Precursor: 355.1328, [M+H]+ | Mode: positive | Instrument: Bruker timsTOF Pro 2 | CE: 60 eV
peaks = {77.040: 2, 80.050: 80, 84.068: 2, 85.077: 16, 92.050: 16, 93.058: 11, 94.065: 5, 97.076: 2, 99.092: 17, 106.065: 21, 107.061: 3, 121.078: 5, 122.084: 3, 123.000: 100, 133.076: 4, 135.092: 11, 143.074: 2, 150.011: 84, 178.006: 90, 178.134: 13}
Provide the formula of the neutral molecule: C19H19ClN4O. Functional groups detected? amide, tertiary amine, benzene ring, pyridine, indole, piperazine, aryl chloride. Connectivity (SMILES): O=C(c1cc2cc(Cl)ccc2[nH]1)N1CCN(Cc2ccncc2)CC1.
